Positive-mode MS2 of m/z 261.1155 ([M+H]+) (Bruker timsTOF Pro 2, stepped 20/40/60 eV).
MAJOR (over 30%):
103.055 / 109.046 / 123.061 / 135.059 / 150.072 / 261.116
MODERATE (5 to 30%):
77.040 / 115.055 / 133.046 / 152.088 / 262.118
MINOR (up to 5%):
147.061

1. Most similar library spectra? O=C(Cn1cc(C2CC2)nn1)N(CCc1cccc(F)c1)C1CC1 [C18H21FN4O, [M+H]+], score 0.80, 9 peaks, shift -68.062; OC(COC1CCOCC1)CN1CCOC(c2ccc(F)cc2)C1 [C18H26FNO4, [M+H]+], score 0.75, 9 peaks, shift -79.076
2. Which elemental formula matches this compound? C13H13FN4O
3. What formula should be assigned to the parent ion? C13H14FN4O+
4. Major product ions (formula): 152.088 C9H11FN+, 150.072 C9H9FN+, 133.046 C9H6F+, 123.061 C8H8F+, 109.046 C7H6F+
5. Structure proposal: O=C(Cn1ccnn1)NC1CC1c1ccc(F)cc1
